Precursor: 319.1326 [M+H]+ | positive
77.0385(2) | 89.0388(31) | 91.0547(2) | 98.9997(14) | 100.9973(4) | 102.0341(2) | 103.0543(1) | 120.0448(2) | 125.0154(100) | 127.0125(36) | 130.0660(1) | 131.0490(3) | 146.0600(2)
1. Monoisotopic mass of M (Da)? 318.1247
2. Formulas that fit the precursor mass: C16H19ClN4O (+1.8 ppm), C11H24F2N2O2S2 (+1.9 ppm), C8H23ClN6O3S (+3.9 ppm), C11H19FN6O2S (-6.6 ppm), C12H25Cl2FN2O2 (-7.5 ppm); 55 CHNOPSFCl formulas within 10 ppm
3. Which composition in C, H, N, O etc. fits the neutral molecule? C16H19ClN4O
4. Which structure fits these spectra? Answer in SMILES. Cc1n[nH]nc1C(=O)N(Cc1ccccc1Cl)C1CCCC1
5. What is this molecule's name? N-[(2-chlorophenyl)methyl]-N-cyclopentyl-5-methyl-2H-1,2,3-triazole-4-carboxamide
6. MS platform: Bruker timsTOF Pro 2
7. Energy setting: 60 eV
8. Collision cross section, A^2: 172.7
